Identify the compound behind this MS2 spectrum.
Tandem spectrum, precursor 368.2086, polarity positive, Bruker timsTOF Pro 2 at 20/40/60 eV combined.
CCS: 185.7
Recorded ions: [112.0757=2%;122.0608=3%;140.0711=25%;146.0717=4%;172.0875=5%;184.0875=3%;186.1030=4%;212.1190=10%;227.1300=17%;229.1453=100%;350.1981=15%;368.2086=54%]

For [M+H]+ the neutral molecule weighs 368.2086 - 1.0073 = 367.2013.
Got 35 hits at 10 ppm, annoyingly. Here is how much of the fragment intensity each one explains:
C11H27FN9O2P +1.1 ppm, 98%
C20H25N5O2 +1.4 ppm, 100%
C17H26FN5O3 -1.8 ppm, 100%
C18H30N3O3P -3.1 ppm, 93%
C20H30FNO2S +8.7 ppm, 100%
Parsimony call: C20H25N5O2 (+1.4 ppm, RDBE 11) beats C17H26FN5O3, which covers the fragments equally but needs more heteroatom kinds.
Main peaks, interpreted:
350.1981 C20H24N5O+, loss of water (H2O)
229.1453 C13H17N4+, loss of C7H9NO2
227.1300 C13H15N4+, loss of C7H11NO2
212.1190 C13H14N3+, loss of C7H12N2O2
140.0711 C7H10NO2+, loss of C13H16N4
Conclusion: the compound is O=C1CCC(CCC(=O)N2CCC(c3nc(-c4ccccc4)n[nH]3)CC2)N1, formula C20H25N5O2.
